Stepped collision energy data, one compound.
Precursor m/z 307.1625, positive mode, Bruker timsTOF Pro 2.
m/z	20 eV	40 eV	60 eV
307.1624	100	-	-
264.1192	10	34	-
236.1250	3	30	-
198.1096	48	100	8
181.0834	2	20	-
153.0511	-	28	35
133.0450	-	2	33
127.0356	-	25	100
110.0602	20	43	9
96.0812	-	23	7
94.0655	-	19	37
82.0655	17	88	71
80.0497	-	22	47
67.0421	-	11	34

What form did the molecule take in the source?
[M+Na]+
For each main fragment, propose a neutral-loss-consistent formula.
264.1192 C12H19NNaO4+, 236.1250 C11H19NNaO3+, 153.0511 C6H10NaO3+, 110.0602 C6H8NO+, 96.0812 C6H10N+, 94.0655 C6H8N+, 82.0655 C5H8N+, 80.0497 C5H6N+
Proposed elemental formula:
C14H24N2O4
Candidate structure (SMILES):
CNC(=O)C1CCCCN1C(=O)CC(C)(C)CC(=O)O
